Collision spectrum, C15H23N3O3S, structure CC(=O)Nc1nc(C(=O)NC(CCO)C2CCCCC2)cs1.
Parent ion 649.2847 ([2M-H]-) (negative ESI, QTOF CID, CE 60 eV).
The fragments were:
+, below 5% at m/z 99.000 / 99.003 [C3H3N2S-] / 142.008 [C4H4N3OS-].
++, 5-30% at m/z 141.012 [C5H5N2OS-].
+++, above 30% of base peak at m/z 324.139 [C15H22N3O3S-].
Collision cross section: 243.5
